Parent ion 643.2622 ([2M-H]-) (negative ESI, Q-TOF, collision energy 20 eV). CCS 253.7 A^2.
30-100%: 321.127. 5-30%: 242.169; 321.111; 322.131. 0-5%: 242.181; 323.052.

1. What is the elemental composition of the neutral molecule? C16H22N2O3S
